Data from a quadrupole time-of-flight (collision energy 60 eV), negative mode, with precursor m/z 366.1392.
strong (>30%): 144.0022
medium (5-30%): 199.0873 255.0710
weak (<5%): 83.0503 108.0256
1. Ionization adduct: [M-H]-
2. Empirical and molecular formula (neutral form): C18H23ClFN3O2
3. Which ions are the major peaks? 255.0710 C12H13ClFN2O-; 199.0873 C12H11N2O-; 144.0022 C6H4ClFN-
4. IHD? 8
5. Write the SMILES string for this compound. O=C(Nc1ccc(F)c(Cl)c1)C1CCCN(C(=O)NC2CCCC2)C1
